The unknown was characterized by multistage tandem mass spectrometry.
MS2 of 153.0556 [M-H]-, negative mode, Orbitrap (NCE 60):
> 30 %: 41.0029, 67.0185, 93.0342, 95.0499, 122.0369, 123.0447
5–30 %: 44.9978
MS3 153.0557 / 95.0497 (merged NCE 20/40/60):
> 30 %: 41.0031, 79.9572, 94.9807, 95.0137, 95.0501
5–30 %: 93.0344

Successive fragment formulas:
C8H9O3-, minus C2H2O2 gives C6H7O-
Which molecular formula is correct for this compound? C8H10O3. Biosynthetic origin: Shikimates and Phenylpropanoids > Phenylethanoids (C6-C2). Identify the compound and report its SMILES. OCCc1ccc(O)c(O)c1. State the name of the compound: Hydroxytyrosol. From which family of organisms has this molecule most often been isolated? Oleaceae.
